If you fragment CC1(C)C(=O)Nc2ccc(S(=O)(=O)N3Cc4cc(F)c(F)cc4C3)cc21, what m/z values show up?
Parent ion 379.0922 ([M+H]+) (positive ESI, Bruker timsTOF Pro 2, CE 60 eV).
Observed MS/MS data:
77.0388   6 "C6H5+", 79.0538   5, 90.0461   3 "C7H6+", 91.0541   9 "C7H7+", 104.0498   4, 105.0700   21, 115.0547   14 "C9H7+", 117.0576   100 "C8H7N+", 120.0808   3 "C8H10N+", 127.0364   4 "C7H5F2+", 130.0654   11 "C9H8N+", 131.0732   20 "C9H9N+", 132.0811   58 "C9H10N+", 133.0525   13, 145.0528   66 "C9H7NO+", 148.0758   55 "C9H10NO+", 153.0378   12, 154.0467   25 "C8H6F2N+", 160.0762   66 "C10H10NO+", 176.0712   6
Ion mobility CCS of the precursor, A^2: 184.1
